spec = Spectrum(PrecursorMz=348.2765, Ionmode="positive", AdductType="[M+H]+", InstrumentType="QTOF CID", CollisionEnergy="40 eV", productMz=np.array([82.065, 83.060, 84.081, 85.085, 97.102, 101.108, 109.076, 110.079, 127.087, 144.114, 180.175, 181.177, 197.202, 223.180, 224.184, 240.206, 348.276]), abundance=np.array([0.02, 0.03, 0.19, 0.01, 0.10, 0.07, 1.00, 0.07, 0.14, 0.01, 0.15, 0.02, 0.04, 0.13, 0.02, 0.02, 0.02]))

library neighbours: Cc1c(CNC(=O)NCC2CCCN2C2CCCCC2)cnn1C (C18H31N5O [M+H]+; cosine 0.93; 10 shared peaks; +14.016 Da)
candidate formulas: C16H34FN5O2 (-1.2 ppm), C19H33N5O (+2.1 ppm), C17H38N3O2P (-2.7 ppm), C18H37NO5 (+5.9 ppm); 8 CHNOPSFCl formulas within 10 ppm
formula: C19H33N5O
fragments: 223.180 C13H23N2O+, 180.175 C12H22N+, 127.087 C6H11N2O+, 109.076 C6H9N2+, 84.081 C5H10N+
diagnostic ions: 84.081 = tetrahydropyridinium (piperidine type)
groups: tertiary amine, urea, piperidine, pyrazole
smiles: CC1CCC(N2CCC(NC(=O)NC(C)c3cnn(C)c3)CC2)CC1
name: 3-[1-(1-methyl-1H-pyrazol-4-yl)ethyl]-1-[1-(4-methylcyclohexyl)piperidin-4-yl]urea
